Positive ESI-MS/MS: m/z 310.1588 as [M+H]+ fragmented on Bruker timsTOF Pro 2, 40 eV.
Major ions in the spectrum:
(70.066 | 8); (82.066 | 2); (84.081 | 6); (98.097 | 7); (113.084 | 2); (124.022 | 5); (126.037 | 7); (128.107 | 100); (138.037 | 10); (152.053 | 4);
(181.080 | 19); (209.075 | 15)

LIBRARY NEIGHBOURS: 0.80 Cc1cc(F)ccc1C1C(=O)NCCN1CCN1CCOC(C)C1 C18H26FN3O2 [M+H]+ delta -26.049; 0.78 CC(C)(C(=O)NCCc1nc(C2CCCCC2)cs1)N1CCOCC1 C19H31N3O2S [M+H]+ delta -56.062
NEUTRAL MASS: 309.1511
CANDIDATE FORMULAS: C15H23N3O2S (+1.4 ppm), C12H21F6NO (-3.9 ppm), C12H27N3O2S2 (-9.5 ppm); 26 CHNOPSFCl formulas within 10 ppm
FORMULA: C15H23N3O2S
SMILES: CC1CN(CCN2CCN(c3cccs3)C(=O)C2)CCO1
